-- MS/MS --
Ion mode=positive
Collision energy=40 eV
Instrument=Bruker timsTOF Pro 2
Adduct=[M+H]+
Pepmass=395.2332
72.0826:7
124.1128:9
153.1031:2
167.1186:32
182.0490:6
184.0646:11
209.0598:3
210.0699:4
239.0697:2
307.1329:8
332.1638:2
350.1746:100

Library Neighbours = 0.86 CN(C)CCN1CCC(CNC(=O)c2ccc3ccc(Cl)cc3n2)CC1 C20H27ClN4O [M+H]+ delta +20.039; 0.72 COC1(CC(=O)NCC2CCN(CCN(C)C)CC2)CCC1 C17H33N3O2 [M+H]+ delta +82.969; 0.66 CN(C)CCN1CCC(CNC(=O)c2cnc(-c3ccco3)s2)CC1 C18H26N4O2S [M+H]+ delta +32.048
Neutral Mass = 394.2248
Formula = C19H31ClN6O
Precursor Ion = C19H32ClN6O+
Smiles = CN(C)CCN1CCC(CNC(=O)c2nc(N3CCCC3)ncc2Cl)CC1
Name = 5-chloro-N-({1-[2-(dimethylamino)ethyl]piperidin-4-yl}methyl)-2-(pyrrolidin-1-yl)pyrimidine-4-carboxamide
